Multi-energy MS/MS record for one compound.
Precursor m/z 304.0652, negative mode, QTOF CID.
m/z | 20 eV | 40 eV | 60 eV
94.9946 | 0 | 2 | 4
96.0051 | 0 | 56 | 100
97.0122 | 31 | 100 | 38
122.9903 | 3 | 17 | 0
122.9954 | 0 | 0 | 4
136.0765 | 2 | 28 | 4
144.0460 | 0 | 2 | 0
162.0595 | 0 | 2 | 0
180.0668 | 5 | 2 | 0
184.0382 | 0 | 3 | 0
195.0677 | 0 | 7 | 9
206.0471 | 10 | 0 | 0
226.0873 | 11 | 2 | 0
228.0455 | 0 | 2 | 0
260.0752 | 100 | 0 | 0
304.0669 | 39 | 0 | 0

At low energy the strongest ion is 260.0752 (C14H14NO2S-), but at high energy 96.0051 (C5H4S-) outgrows it.
{"adduct": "[M-H]-", "fragments": "260.0752 C14H14NO2S-, 136.0765 C8H10NO-, 122.9903 C6H3OS-, 97.0122 C5H5S-, 96.0051 C5H4S-", "formula": "C15H15NO4S", "smiles": "COCc1cc(NC(=O)Cc2cccs2)cc(C(=O)O)c1"}
